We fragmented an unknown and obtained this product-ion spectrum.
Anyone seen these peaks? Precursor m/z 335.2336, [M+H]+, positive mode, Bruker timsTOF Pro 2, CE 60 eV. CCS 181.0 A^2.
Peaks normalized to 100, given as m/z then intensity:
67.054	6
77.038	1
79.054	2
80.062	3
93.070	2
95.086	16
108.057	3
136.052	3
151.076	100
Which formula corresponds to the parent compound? C19H30N2O3. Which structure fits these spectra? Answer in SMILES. c1c(C(=O)N2CCC(N3CCOC(C)C3)CC2)oc(CC)c1CC.
